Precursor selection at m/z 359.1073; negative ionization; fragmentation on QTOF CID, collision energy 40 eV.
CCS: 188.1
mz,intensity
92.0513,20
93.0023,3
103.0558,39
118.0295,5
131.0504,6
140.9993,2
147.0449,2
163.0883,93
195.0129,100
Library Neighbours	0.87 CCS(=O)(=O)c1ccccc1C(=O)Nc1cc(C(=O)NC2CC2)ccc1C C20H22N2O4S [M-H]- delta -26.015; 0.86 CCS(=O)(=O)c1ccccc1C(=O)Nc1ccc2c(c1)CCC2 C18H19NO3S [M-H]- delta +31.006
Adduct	[M-H]-
Candidate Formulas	C18H20N2O4S (+0.6 ppm), C11H15ClF2N10 (+2.2 ppm), C13H20F4N2O3S (+4.2 ppm), C10H19ClF2N6O4 (+5.9 ppm), C14H20N2O9 (-6.4 ppm); 105 CHNOPSFCl formulas within 10 ppm
Formula	C18H20N2O4S
Fragments	195.0129 C9H7O3S-; 163.0883 C9H11N2O-; 131.0504 C9H7O-; 118.0295 C7H4NO-; 92.0513 C6H6N-
Smiles	CCNC(=O)c1cccc(NC(=O)c2ccccc2S(=O)(=O)CC)c1
